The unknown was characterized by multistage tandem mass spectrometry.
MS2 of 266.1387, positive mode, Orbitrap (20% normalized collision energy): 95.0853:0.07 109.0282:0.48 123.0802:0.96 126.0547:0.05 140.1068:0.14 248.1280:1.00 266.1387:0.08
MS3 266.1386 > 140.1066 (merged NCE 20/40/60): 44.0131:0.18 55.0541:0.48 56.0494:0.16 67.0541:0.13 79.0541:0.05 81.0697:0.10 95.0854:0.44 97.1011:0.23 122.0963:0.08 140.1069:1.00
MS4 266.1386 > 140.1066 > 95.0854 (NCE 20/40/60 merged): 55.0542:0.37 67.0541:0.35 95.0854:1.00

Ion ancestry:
C14H20NO4+ -(C6H6O3)-> C8H14NO+ -(CH3NO)-> C7H11+
Q: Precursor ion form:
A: [M+H]+
Q: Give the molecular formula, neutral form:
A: C14H19NO4
Q: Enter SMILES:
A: C1CCCCC(C(=O)O)C1NC(=O)c1ccoc1C
